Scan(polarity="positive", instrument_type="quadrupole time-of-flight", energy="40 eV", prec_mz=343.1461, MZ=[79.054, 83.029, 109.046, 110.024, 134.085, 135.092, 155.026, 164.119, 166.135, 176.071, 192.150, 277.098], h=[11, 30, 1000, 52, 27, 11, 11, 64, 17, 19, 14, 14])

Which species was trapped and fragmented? [M+H]+. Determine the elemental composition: C19H19FN2O3. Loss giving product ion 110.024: C14H16FNO. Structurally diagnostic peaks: 109.046 = fluorobenzyl. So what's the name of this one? 2-{3,5-dioxo-4-azatricyclo[5.2.1.0,2,6]dec-8-en-4-yl}-N-[(3-fluorophenyl)methyl]-N-methylacetamide. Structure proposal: CN(Cc1cccc(F)c1)C(=O)CN1C(=O)C2C3C=CC(C3)C2C1=O.
